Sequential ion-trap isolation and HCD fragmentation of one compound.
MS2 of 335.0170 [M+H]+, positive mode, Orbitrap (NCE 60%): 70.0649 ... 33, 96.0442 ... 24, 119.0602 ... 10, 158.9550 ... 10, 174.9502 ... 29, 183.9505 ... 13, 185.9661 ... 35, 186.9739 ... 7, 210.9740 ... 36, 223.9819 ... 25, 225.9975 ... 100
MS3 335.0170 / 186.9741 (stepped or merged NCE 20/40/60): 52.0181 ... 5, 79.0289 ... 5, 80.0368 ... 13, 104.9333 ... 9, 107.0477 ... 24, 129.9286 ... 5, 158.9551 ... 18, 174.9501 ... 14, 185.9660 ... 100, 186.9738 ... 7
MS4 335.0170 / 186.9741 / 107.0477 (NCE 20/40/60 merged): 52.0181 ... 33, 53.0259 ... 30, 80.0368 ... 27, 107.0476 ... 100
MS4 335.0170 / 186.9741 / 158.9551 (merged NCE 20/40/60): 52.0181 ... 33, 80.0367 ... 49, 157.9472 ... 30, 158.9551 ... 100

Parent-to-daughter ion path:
C10H16BrN4O2S+, minus C5H10NO2S gives C5H6BrN3+, minus BrH gives C5H5N3+
C10H16BrN4O2S+, minus C5H10NO2S gives C5H6BrN3+, minus CH2N gives C4H4BrN2+
{"formula": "C10H15BrN4O2S", "smiles": "N1(c2ncc(Br)cn2)CCC(N(C)S(C)(=O)=O)C1", "name": "N-[1-(5-bromopyrimidin-2-yl)pyrrolidin-3-yl]-N-methylmethanesulfonamide"}
